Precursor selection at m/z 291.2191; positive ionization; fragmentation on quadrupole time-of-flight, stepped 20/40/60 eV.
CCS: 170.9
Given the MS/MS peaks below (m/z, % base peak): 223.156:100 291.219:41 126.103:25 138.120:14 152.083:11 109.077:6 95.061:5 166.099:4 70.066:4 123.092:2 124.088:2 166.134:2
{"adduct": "[M+H]+", "fragments": "223.156 C11H19N4O+, 152.083 C7H10N3O+, 126.103 C6H12N3+", "formula": "C16H26N4O", "rdbe": "6", "groups": "amide; tertiary amine; pyrazole", "smiles": "C1CC1N(CC(=O)Nc1c(C)nn(C)c1C)C1CCCC1", "name": "2-[cyclopentyl(cyclopropyl)amino]-N-(1,3,5-trimethyl-1H-pyrazol-4-yl)acetamide"}
